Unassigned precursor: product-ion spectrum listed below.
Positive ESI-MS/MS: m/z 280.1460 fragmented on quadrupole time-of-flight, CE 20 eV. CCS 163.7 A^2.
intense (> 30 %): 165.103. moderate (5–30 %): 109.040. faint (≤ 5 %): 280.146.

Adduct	[M+H-NH3]+
Formula	C14H21FN4O2
Smiles	Cc1c(C(=O)N2CC(F)CC2C(N)=O)cnn1CC(C)C
Name	(2S,4R)-4-fluoro-1-[5-methyl-1-(2-methylpropyl)-1H-pyrazole-4-carbonyl]pyrrolidine-2-carboxamide
